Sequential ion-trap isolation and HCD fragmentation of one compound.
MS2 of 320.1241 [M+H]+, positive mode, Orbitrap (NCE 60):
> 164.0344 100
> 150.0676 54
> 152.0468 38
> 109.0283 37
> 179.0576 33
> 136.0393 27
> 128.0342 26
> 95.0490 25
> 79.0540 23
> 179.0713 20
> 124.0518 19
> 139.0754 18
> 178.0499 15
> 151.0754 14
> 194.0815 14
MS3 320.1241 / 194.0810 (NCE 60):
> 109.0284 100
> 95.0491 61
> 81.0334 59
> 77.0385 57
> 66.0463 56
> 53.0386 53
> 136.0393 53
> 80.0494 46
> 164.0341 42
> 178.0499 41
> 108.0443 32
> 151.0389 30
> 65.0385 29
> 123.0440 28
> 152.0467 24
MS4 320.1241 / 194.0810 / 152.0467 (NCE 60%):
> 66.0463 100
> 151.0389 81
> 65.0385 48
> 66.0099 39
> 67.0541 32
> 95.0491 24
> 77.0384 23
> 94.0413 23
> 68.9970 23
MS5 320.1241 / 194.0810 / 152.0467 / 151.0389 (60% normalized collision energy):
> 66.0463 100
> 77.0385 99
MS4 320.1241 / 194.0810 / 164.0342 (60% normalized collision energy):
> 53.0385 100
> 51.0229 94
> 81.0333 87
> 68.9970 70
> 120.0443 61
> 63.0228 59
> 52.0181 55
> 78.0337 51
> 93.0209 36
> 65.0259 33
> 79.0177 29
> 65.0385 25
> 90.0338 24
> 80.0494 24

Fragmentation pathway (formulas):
C15H18N3O5+, minus C5H6N2O2 gives C10H12NO3+, minus C2H4N gives C8H8O3+, minus H gives C8H7O3+
C15H18N3O5+, minus C5H6N2O2 gives C10H12NO3+, minus C2H6 gives C8H6NO3+
1. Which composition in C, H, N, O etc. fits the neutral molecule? C15H17N3O5
2. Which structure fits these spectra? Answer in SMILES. Cc1cc(C(=O)NN=Cc2cc(OC)c(OC)cc2OC)no1
